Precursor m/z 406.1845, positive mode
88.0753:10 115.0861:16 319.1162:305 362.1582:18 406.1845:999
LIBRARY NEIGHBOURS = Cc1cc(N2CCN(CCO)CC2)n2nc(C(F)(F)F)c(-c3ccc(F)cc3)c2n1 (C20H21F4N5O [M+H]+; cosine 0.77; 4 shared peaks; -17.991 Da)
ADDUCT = [M+H]+
CANDIDATE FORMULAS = C20H22F3N5O (-1.0 ppm), C12H24ClF4N9 (-1.7 ppm), C17H31N3O4S2 (+4.0 ppm); 51 CHNOPSFCl formulas within 5 ppm
FORMULA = C20H22F3N5O
FRAGMENTS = 319.1162 C16H14F3N4+
SMILES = Cc1cc(N2CCN(CCO)CC2)n2nc(C(F)(F)F)c(-c3ccccc3)c2n1
INSTRUMENT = Orbitrap ID-X
COLLISION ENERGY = NCE 20%
